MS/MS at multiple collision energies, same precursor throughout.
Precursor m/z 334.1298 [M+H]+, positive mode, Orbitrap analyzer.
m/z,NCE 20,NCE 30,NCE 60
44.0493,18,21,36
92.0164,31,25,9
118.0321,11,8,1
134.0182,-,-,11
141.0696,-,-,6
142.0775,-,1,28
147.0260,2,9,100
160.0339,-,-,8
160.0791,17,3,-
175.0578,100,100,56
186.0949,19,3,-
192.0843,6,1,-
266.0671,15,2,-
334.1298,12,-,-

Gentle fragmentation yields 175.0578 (C11H11S+) as the main ion, while stronger fragmentation makes 147.0260 (C9H7S+) the main ion.
formula: C18H23NOS2
smiles: c12ccccc1scc2CC(C)NC(=O)CSC1CCCC1
